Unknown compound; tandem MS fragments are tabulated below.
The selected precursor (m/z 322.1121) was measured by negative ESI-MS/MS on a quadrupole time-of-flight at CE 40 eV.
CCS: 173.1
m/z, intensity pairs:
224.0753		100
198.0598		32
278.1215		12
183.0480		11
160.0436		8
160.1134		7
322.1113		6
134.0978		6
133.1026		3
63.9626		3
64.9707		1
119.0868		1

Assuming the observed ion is [M-H]-, M is 322.1121 + 1.0073 = 323.1194 Da.
Formula: C16H21NO4S, +0.8 ppm, RDBE 7 (one of 44 candidates at 10 ppm).
With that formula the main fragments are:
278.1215 C15H20NO2S-, loss of carbon dioxide (CO2)
224.0753 C11H14NO2S-, loss of C5H6O2
198.0598 C9H12NO2S-, loss of C7H8O2
183.0480 C9H11O2S-, loss of C7H9NO2
160.0436 C6H10NO2S-, loss of C10H10O2
Q: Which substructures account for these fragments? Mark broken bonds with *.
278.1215 *C1CC2CCC1N2S(=O)(=O)c1cccc(C(C)C)c1
198.0598 *N(*)S(=O)(=O)c1cccc(C(C)C)c1
183.0480 *S(=O)(=O)c1cccc(C(C)C)c1
160.0436 *C1CC2CCC1N2S(*)(=O)=O
Match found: C16H21NO4S / OC(=O)C1CC2CCC1N2S(=O)(=O)c1cccc(C(C)C)c1
